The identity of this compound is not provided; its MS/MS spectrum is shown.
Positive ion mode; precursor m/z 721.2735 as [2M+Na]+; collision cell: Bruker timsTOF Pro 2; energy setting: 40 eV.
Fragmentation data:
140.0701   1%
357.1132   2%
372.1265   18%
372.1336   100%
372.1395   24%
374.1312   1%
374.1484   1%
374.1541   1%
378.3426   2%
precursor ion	C40H38N6NaO6+
formula	C20H19N3O3
groups	amide; methoxy; benzene ring; indole
smiles	COc1cccc2[nH]cc(CC(=O)N3c4ccccc4CC3C(N)=O)c12
